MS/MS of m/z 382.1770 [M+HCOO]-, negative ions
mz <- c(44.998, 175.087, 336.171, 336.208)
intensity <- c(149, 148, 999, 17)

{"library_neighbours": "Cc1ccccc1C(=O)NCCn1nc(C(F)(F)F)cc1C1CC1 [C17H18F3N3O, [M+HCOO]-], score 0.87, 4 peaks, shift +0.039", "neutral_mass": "337.1790", "formula": "C20H23N3O2", "fragments": "336.171 C20H22N3O2-, 175.087 C10H11N2O-", "groups": "lactam; urea; benzene ring", "smiles": "CCN1C(=O)Cc2cc(NC(=O)NCCCc3ccccc3)ccc21", "instrument": "Orbitrap ID-X", "collision_energy": "20% (normalized)"}
